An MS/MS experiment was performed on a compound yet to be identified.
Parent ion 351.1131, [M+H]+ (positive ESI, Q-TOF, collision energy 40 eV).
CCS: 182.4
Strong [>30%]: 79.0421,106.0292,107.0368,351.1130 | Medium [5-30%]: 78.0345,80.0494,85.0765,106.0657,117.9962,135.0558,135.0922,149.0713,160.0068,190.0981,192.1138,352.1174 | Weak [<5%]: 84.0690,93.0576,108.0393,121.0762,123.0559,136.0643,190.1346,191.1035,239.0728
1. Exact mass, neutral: 350.1049
2. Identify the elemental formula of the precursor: C15H19N4O4S+
3. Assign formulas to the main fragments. 190.0981 C10H12N3O+, 149.0713 C8H9N2O+, 117.9962 C3H4NO2S+, 106.0292 C6H4NO+, 85.0765 C4H9N2+, 80.0494 C5H6N+, 79.0421 C5H5N+, 78.0345 C5H4N+
4. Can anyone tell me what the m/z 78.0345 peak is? C5H4N+
5. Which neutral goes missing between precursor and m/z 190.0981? C5H7NO3S
6. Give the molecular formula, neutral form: C15H18N4O4S
7. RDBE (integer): 9
8. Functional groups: amide, sulfonamide, pyridine, piperazine
9. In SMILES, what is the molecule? Cc1noc(C)c1S(=O)(=O)N1CCN(C(=O)c2ccncc2)CC1
